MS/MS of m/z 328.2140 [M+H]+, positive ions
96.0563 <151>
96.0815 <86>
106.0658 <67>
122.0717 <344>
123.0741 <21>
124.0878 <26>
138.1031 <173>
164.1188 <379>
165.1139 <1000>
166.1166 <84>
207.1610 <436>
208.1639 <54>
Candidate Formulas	C18H25N5O (+2.5 ppm), C16H30N3O2P (-2.6 ppm), C14H30FNO6 (+3.1 ppm), C13H25F4N5 (+6.5 ppm), C12H30ClN5O3 (+9.2 ppm); 17 CHNOPSFCl formulas within 10 ppm
Formula	C18H25N5O
Precursor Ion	C18H26N5O+
Fragments	207.1610 C11H19N4+; 165.1139 C8H13N4+; 164.1188 C9H14N3+; 138.1031 C7H12N3+; 122.0717 C6H8N3+
Rdbe	9
Smiles	CC(C)n1cnnc1C1CCCN(CC(=O)Nc2ccccc2)C1
Name	N-phenyl-2-{3-[4-(propan-2-yl)-4H-1,2,4-triazol-3-yl]piperidin-1-yl}acetamide
Instrument	Bruker timsTOF Pro 2
Collision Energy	40 eV
Ccs	183.7
